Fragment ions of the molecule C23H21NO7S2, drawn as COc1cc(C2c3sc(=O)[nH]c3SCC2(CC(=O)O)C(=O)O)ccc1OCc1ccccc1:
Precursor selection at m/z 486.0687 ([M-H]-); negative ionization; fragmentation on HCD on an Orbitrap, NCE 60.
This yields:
strong (>30%): 87.9438 231.0343 246.0575
medium (5-30%): 41.9980 57.9749 130.9495 183.9881 198.0544 199.0628 215.0154 216.0236 232.0421 249.0032 250.9695 265.9936 276.0143
